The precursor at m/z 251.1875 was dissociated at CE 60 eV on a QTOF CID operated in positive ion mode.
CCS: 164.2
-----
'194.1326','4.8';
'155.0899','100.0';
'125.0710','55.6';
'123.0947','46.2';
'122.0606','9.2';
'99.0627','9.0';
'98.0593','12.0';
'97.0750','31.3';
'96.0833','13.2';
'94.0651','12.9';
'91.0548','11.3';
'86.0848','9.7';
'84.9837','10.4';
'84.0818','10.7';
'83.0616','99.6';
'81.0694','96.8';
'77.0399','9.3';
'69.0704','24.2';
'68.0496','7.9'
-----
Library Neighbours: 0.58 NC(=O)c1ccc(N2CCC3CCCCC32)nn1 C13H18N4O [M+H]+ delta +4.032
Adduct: [M+H]+
Candidate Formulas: C10H23FN4O2 (-1.1 ppm), C11H27N2O2P (-3.2 ppm), C13H22N4O (+3.4 ppm), C12H27ClN2O (-3.9 ppm), C12H26O5 (+8.8 ppm)
Formula: C13H22N4O
Precursor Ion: C13H23N4O+
Fragments: 98.0593 C5H8NO+; 94.0651 C6H8N+; 91.0548 C7H7+; 81.0694 C6H9+; 69.0704 C5H9+
Smiles: Cc1c(C(=O)NCC2CCCC2(C)C)nnn1C
